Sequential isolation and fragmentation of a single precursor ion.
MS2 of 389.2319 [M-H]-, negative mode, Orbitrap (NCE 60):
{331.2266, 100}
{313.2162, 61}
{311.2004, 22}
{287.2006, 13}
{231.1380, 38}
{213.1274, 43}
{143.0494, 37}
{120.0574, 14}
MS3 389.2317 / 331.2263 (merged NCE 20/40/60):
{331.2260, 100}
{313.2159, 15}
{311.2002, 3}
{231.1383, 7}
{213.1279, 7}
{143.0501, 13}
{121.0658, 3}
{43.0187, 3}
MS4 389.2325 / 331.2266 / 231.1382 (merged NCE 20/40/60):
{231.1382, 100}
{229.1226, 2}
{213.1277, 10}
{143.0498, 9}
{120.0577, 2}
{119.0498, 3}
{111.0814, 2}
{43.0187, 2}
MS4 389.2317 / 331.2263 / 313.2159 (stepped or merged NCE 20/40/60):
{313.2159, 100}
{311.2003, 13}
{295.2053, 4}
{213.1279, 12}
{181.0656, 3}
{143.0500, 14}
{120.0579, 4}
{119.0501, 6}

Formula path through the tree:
C23H33O5-, minus C2H2O2 gives C21H31O3-, minus C6H12O gives C15H19O2-
C23H33O5-, minus C2H2O2 gives C21H31O3-, minus H2O gives C21H29O2-
Question: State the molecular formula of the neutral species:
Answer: C23H34O5
Question: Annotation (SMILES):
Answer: CCCCCC(O)CCC1C(O)CC2Cc3c(cccc3OCC(=O)O)CC21
Question: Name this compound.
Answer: Treprostinil
